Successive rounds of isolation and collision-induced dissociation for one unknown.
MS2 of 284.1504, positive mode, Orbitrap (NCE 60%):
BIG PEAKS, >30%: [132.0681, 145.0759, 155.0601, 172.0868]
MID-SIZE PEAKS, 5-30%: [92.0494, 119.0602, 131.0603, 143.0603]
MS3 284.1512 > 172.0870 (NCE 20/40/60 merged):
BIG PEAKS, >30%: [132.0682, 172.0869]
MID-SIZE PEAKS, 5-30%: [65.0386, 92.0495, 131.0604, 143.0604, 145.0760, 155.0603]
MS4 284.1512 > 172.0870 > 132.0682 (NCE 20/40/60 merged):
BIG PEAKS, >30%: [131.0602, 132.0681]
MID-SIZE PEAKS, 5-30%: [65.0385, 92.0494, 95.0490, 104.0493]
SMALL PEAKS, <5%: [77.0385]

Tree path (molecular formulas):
C15H18N5O+ -(C5H8N2O)-> C10H10N3+ -(C2H2N)-> C8H8N2+
adduct: [M+H]+
formula: C15H17N5O
smiles: c1(-n2cccn2)ccccc1NCc1nc(C(C)C)no1
